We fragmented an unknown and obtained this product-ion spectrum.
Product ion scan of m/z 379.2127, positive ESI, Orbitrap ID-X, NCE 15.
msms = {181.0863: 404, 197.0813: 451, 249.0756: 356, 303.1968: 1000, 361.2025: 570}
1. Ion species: [M+H]+
2. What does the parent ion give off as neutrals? H2O (water) to 361.2025
3. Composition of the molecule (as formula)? C21H30O6
4. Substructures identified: carboxylic acid, ketone, methoxy, long alkyl chain
5. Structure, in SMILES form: CCCCCCCCCC(=CC1=C(C)C(=O)C(OC)=C(OC)C1=O)C(=O)O
